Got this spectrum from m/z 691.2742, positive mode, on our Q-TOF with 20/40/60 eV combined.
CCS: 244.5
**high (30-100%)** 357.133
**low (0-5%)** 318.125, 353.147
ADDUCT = [2M+Na]+
NEUTRAL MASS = 334.1430
FORMULA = C19H18N4O2
FRAGMENTS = 357.133 C19H18N4NaO2+
RDBE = 13
